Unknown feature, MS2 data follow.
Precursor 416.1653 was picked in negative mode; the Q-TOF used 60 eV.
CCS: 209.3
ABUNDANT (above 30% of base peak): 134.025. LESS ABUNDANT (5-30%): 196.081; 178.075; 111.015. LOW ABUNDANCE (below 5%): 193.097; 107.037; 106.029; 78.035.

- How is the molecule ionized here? [M-H]-
- Assigned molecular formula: C21H27N3O4S
- Report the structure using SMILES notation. N(C(=O)CN(C)C(=O)c1sc(NC(=O)C(C)(C)C)cc1C)c1ccc(OC)cc1
